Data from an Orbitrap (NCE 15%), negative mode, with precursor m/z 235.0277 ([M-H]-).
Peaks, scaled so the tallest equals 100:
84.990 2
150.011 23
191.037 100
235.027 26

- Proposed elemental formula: C11H9ClN2O2
- Neutral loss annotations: CO2 (carbon dioxide) to 191.037
- Please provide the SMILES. Cc1nn(-c2ccc(Cl)cc2)cc1C(=O)O
